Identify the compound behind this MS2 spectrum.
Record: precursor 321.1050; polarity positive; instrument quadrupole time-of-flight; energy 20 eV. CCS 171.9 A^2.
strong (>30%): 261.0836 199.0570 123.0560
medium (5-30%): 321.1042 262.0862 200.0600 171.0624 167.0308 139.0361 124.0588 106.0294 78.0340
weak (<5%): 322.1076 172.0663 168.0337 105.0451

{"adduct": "[M+H]+", "formula": "C16H14F2N2O3", "smiles": "COC(=O)C(C)(NC(=O)c1ccccn1)c1cc(F)ccc1F"}
